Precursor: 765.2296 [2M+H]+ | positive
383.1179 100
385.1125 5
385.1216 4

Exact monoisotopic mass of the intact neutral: 382.1100. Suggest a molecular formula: C19H18N4O3S. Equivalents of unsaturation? 13. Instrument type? Bruker timsTOF Pro 2. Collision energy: 40 eV. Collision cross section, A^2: 266.0.
